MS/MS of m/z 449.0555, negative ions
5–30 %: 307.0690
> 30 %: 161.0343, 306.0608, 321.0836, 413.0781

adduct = [M+Cl]-
candidate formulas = C18H17F3N2O4S (0.0 ppm), C13H12F2N8O6 (+3.2 ppm), C11H14F4N8O3S (+3.7 ppm); 137 CHNOPSFCl formulas within 5 ppm
formula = C18H17F3N2O4S
neutral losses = ClH (hydrogen chloride) to 413.0781
smiles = COc1ccc(N2CCCS2(=O)=O)cc1NC(=O)c1cccc(C(F)(F)F)c1
instrument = Orbitrap ID-X
collision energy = NCE 15/20/60 merged
